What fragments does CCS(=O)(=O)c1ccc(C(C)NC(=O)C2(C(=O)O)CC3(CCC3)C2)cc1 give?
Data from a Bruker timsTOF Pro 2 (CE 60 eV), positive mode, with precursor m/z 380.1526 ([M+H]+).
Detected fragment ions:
67.0550|4
77.0393|55
84.0812|4
91.0548|48
93.0706|45
95.0863|10
103.0548|53
121.0653|100
